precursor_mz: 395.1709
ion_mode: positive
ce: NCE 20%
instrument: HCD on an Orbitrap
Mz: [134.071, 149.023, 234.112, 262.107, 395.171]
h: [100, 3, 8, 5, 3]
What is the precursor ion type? [M+H]+. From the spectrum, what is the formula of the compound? C21H22N4O4. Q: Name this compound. N-(1H-1,3-BENZODIAZOL-2-YL)-2-[(2H-1,3-BENZODIOXOL-5-YL)FORMAMIDO]-3-METHYLPENTANAMIDE. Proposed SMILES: CCC(C)C(NC(=O)c1ccc2c(c1)OCO2)C(=O)Nc1nc2ccccc2[nH]1.
